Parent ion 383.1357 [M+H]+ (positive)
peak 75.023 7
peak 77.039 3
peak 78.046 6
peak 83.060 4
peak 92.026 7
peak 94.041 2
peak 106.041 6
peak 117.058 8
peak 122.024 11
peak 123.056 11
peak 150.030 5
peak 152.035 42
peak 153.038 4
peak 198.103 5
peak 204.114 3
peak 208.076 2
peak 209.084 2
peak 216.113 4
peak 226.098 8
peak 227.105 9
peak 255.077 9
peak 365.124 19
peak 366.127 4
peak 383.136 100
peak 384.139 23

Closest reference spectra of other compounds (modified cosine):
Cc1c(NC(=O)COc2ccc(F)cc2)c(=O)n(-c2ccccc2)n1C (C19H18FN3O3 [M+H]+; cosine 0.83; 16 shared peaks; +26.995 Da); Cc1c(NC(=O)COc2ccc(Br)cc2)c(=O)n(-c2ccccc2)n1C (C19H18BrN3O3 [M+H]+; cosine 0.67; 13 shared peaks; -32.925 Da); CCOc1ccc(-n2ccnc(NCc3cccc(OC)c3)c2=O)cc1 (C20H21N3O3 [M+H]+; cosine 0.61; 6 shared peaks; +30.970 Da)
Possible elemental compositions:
C19H18N4O5 (+1.8 ppm), C20H25ClFO2P (+5.1 ppm), C16H25Cl2F5 (+8.1 ppm), C16H20ClFN6O2 (-9.4 ppm); 136 CHNOPSFCl formulas within 10 ppm
Elemental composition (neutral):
C19H18N4O5
Can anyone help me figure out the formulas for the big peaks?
365.124 C19H17N4O4+, 226.098 C13H12N3O+, 198.103 C12H12N3+, 152.035 C7H6NO3+, 122.024 C6H4NO2+, 106.041 C5H4N3+, 78.046 C6H6+, 75.023 C6H3+
Canonical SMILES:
Cc1c(NC(=O)COc2ccc([N+](=O)[O-])cc2)c(=O)n(-c2ccccc2)n1C
Which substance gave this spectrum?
N-(1,5-dimethyl-3-oxo-2-phenyl-2,3-dihydro-1H-pyrazol-4-yl)-2-(4-nitrophenoxy)acetamide
Instrument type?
Bruker timsTOF Pro 2
Which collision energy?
20/40/60 eV combined
CCS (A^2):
195.4
